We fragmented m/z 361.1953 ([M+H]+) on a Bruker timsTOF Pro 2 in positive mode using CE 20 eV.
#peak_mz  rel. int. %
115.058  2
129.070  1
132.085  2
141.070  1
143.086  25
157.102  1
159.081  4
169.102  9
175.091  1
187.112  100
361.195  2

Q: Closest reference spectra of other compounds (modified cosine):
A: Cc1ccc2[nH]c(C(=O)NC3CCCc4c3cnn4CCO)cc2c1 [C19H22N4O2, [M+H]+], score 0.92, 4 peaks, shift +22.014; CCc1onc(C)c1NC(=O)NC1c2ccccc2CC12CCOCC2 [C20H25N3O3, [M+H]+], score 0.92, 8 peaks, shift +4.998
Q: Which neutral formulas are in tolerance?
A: C28H24 (+0.6 ppm), C20H25F5 (+1.1 ppm), C20H28N2O2S (+2.4 ppm), C17H32N2O2S2 (-6.9 ppm); 59 CHNOPSFCl formulas within 10 ppm
Q: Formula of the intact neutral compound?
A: C20H28N2O2S
Q: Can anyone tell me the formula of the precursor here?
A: C20H29N2O2S+
Q: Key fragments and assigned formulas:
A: 187.112 C13H15O+, 169.102 C13H13+, 143.086 C11H11+
Q: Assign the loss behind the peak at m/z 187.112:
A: C7H14N2OS
Q: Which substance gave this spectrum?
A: 1-{1,3-dihydrospiro[indene-2,4'-oxan]-3-yl}-3-{[1-(ethylsulfanyl)cyclopropyl]methyl}urea
Q: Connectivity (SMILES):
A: CCSC1(CNC(=O)NC2c3ccccc3CC23CCOCC3)CC1
